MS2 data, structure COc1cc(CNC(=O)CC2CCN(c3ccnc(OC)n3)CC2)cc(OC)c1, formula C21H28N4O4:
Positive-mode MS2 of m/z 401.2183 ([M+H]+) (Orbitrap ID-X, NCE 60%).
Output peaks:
83.0488 6
91.0540 8
98.0962 9
121.0646 6
138.0662 8
151.0751 100
152.0816 10
164.0816 5
190.0974 46
192.1131 6
232.0881 8
234.1239 11
